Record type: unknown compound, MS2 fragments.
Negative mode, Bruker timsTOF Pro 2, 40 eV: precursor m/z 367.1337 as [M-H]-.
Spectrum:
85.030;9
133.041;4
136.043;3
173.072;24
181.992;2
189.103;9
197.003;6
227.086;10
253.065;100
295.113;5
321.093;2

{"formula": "C17H24N2O5S", "smiles": "CCOC(=O)C1(C(=O)Nc2cccc(S(=O)(=O)NC(C)(C)C)c2)CC1"}
